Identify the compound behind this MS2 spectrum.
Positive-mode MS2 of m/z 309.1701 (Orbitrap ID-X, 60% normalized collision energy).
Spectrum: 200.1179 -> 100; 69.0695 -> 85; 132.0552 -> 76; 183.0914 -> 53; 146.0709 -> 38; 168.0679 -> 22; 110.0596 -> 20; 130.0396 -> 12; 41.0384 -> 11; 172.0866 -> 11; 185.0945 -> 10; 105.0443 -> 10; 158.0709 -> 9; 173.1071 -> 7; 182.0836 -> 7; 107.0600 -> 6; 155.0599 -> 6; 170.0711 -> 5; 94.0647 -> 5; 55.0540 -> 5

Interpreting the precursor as [M+H]+ gives M = 309.1701 - 1.0073, i.e. 308.1628 Da.
13 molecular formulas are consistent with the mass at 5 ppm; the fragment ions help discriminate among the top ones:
C10H24N6O3S -0.8 ppm, 44%
C8H18F2N10O -1.6 ppm, 67%
C11H17FN10 +2.1 ppm, 96%
C18H20N4O -2.9 ppm, 100%
C11H25N4O4P +4.8 ppm, 58%
Discriminating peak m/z 110.0596: C18H20N4O explains as C6H8NO+; C11H17FN10 has no candidate.
Preferred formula C18H20N4O -- -2.9 ppm, RDBE 11, strongest fragment support.
Interpreting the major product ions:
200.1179 C12H14N3+, loss of C6H7NO
183.0914 C12H11N2+, loss of C6H10N2O
146.0709 C8H8N3+, loss of C10H13NO
132.0552 C7H6N3+, loss of C11H15NO
69.0695 C5H9+, loss of C13H12N4O
ID: Cc1cnccc1OCC1CCN(c2cccnc2C#N)CC1  FORMULA: C18H20N4O
